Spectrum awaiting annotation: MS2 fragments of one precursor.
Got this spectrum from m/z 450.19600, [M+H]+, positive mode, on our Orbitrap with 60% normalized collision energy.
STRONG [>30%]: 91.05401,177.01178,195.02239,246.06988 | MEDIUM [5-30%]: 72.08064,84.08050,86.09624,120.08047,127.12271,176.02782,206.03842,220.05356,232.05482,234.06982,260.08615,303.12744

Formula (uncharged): C24H27N5O2S
Structure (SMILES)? C1CCN(C2CCN(Cc3ccccc3)C2=O)CCN1C(=O)c1cc(-c2cccs2)[nH]n1
Any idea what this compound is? 1-BENZYL-3-{4-[3-(THIOPHEN-2-YL)-1H-PYRAZOLE-5-CARBONYL]-1,4-DIAZEPAN-1-YL}PYRROLIDIN-2-ONE
